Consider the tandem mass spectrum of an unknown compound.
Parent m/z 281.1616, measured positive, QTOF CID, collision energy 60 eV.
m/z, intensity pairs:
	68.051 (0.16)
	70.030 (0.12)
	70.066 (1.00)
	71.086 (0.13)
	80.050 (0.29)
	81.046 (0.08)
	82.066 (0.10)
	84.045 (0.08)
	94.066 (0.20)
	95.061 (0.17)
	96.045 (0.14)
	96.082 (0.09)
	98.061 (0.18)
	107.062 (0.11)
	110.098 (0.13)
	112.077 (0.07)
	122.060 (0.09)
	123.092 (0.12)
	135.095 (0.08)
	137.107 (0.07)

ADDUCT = [M+H]+
PRECURSOR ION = C13H21N4O3+
DIAGNOSTIC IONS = 70.066 = pyrrolinium (proline/pyrrolidine immonium)
FORMULA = C13H20N4O3
GROUPS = carboxylic acid; amide; pyrrolidine
SMILES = CC(C)CCn1cc(C(=O)N2CCCC2C(=O)O)nn1
